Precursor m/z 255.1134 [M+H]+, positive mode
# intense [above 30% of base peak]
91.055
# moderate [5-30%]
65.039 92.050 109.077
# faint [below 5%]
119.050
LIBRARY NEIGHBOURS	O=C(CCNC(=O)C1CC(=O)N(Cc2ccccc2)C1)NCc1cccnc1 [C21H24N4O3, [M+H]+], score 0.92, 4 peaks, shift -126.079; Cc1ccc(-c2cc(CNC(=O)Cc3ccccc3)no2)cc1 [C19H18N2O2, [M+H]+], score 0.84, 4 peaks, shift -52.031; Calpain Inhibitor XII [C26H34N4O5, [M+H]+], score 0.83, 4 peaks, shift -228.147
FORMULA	C15H14N2O2
SMILES	Cc1cccc(NC(=O)C2COc3ccccc32)n1
INSTRUMENT	Bruker timsTOF Pro 2
COLLISION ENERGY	60 eV
CCS	156.6
